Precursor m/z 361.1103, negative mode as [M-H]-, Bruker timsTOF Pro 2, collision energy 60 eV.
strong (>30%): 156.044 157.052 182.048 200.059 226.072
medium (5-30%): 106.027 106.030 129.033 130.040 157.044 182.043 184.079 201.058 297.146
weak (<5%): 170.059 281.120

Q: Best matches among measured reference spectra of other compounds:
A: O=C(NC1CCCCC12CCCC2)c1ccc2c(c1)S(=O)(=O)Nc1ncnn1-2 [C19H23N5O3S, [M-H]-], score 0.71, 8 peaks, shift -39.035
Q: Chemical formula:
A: C15H18N6O3S
Q: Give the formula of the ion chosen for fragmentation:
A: C15H17N6O3S-
Q: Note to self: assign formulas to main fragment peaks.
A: 297.146 C15H17N6O-; 226.072 C11H8N5O-; 200.059 C9H6N5O-; 182.048 C9H4N5-; 157.052 C8H5N4-
Q: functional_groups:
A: amide; tertiary amine; sulfonamide; benzene ring; piperidine
Q: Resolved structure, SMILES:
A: CN1CCC(NC(=O)c2ccc3c(c2)S(=O)(=O)Nc2ncnn2-3)CC1
